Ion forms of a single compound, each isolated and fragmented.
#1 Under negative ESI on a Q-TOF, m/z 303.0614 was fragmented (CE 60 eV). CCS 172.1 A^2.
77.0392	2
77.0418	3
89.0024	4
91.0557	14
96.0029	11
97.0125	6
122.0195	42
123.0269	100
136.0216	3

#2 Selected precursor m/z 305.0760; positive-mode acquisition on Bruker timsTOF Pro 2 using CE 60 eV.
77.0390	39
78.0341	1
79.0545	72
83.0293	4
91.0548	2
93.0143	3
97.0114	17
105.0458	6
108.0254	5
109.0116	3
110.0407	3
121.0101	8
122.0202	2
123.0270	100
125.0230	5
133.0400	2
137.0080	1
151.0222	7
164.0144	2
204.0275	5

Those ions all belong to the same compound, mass 304.0687 from 303.0614 as [M-H]-; 304.0687 from 305.0760 as [M+H]+.
What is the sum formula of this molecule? C15H13FN2O2S
Product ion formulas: from the [M+H]+ precursor, 204.0275 C11H7FNS+, 121.0101 C7H5S+, 108.0254 C6H3FN+, 77.0390 C6H5+
Library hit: N-(3-carbamoyl-4-fluorophenyl)-3-cyclopropylthiophene-2-carboxamide
Structure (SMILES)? c1c(NC(=O)c2sccc2C2CC2)ccc(F)c1C(N)=O
